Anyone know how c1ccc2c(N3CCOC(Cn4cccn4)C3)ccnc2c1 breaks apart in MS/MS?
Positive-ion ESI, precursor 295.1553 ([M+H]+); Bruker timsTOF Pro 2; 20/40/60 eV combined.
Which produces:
TALL (over 30%):
107.0607 [C6H7N2+] 189.1026 [C11H13N2O+] 295.1565 [C17H19N4O+]
MEDIUM (5 to 30%):
80.0500 [C5H6N+] 81.0457 [C4H5N2+] 129.0568 [C9H7N+] 143.0726 145.0766 [C9H9N2+] 156.0696 [C10H8N2+] 157.0763 [C10H9N2+] 171.0920 [C11H11N2+]
SHORT (up to 5%):
125.0714 [C6H9N2O+] 130.0647 [C9H8N+] 169.0764 [C11H9N2+] 170.0838 [C11H10N2+]
CCS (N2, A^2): 166.6
